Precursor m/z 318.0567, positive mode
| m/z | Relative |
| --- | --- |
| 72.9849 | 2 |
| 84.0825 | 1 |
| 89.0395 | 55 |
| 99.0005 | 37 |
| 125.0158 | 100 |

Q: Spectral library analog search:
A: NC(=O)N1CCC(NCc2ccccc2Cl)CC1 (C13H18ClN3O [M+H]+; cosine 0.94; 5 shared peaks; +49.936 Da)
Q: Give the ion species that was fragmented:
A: [M+H]+
Q: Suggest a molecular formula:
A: C13H16ClNO4S
Q: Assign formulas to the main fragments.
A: 125.0158 C7H6Cl+, 89.0395 C7H5+
Q: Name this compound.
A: 2-[N-(cyclopropylmethyl)-4-chloro-2-methylbenzenesulfonamido]acetic acid
Q: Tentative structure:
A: Cc1cc(Cl)ccc1S(=O)(=O)N(CC(=O)O)CC1CC1
Q: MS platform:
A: Bruker timsTOF Pro 2
Q: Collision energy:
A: 60 eV
Q: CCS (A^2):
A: 165.1
